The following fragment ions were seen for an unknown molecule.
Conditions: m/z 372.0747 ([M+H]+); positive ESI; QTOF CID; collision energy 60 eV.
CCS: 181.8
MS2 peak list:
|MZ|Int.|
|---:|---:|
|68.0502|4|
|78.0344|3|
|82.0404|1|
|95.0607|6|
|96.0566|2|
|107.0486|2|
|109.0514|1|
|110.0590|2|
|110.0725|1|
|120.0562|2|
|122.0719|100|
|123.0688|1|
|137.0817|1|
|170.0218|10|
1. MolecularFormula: C14H12F3N5O2S
2. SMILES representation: N#Cc1ccc(S(=O)(=O)NC2CCCn3ncnc32)cc1C(F)(F)F
3. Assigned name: 4-cyano-N-{5H,6H,7H,8H-[1,2,4]triazolo[1,5-a]pyridin-8-yl}-3-(trifluoromethyl)benzene-1-sulfonamide
